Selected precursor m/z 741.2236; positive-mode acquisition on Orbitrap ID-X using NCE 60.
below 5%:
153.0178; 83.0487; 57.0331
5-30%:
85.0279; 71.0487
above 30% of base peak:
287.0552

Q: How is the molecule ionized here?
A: [M+H]+
Q: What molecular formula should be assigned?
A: C33H40O19
Q: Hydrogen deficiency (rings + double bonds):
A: 14
Q: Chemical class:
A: Flavonoid glycosides
Q: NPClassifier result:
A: Shikimates and Phenylpropanoids > Flavonoids
Q: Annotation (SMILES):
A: CC1OC(OCC2OC(Oc3c(-c4ccc(O)cc4)oc4cc(O)cc(O)c4c3=O)C(OC3OC(C)C(O)C(O)C3O)C(O)C2O)C(O)C(O)C1O
Q: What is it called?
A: Clitorin
Q: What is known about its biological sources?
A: Lysimachia nummularia, Lysimachia fortunei, Lysimachia christinae, Ginkgo biloba, among others
